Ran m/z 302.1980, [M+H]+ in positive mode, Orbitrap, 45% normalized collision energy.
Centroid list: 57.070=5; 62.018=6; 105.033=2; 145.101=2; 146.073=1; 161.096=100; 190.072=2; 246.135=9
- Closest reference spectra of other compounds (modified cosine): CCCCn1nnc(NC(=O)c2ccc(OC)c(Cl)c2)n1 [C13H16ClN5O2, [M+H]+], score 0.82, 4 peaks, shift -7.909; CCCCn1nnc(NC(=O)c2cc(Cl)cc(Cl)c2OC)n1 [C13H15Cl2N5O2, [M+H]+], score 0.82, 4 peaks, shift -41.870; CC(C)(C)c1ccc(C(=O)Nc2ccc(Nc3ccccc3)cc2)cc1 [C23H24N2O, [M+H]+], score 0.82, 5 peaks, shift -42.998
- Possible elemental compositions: C16H23N5O (+1.5 ppm), C13H24FN5O2 (-2.3 ppm), C14H28N3O2P (-4.0 ppm), C15H28ClN3O (-4.5 ppm); 6 CHNOPSFCl formulas within 5 ppm
- What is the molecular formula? C16H23N5O
- Diagnostic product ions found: 57.070 = butyl cation
- Which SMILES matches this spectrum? CCCCn1nnc(NC(=O)c2ccc(C(C)(C)C)cc2)n1
